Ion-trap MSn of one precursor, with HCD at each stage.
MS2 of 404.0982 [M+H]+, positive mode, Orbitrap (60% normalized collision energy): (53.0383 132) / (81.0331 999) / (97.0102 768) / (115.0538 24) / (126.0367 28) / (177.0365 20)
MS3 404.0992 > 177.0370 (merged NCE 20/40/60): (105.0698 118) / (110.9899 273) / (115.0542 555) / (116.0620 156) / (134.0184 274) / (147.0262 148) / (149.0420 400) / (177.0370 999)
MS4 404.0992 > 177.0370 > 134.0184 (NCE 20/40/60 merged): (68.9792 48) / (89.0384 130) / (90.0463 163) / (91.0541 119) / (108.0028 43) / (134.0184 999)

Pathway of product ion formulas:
C20H22NO4S2+ -(C10H13NO3S)-> C10H9OS+ -(C2H3O)-> C8H6S+
- Identify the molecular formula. C20H21NO4S2
- Write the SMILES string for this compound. CS(=O)(=O)c1ccc(CCC(=O)N(Cc2ccsc2)Cc2ccco2)cc1
